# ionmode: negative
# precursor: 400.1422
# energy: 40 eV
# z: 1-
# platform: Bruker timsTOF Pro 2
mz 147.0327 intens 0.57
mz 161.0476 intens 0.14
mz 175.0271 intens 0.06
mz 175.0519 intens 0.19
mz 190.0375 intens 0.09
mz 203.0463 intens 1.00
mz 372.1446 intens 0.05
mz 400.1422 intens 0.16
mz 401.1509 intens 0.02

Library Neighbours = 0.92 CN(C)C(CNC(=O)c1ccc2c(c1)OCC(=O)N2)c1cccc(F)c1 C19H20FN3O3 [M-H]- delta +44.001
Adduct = [M-H]-
Candidate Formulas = C21H24ClN3O3 (-2.8 ppm), C10H25FN9O3PS (-7.0 ppm), C17H17F2N9O (-7.3 ppm); 120 CHNOPSFCl formulas within 10 ppm
Formula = C21H24ClN3O3
Precursor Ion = C21H23ClN3O3-
Fragments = 203.0463 C10H7N2O3-; 175.0519 C9H7N2O2-
Smiles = CCN(CC)C(CNC(=O)c1ccc2c(c1)OCC(=O)N2)c1ccccc1Cl
